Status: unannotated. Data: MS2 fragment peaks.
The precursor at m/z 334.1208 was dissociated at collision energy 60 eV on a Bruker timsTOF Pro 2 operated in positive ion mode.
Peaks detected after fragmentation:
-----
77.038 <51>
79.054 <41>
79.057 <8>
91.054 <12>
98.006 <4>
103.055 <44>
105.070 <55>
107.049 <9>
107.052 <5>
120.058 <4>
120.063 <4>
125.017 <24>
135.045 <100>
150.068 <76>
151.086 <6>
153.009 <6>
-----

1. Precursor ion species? [M+H]+
2. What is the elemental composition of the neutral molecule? C16H19N3O3S
3. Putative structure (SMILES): COc1ccc(OC)c(C(C)NC(=O)CSc2ncccn2)c1
